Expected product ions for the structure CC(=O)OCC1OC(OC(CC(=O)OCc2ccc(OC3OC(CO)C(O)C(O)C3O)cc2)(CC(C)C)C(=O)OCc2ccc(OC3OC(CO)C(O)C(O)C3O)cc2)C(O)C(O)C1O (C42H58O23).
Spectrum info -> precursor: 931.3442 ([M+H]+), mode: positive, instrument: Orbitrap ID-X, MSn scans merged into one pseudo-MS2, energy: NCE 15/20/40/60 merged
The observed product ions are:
51.0229   21 = C4H3+ / 77.0385   28 = C6H5+ / 85.0282   12 = C4H5O2+ / 95.0490   18 / 107.0490   100 = C7H7O+ / 205.0707   55 = C8H13O6+ / 213.0911   13 / 367.1236   16
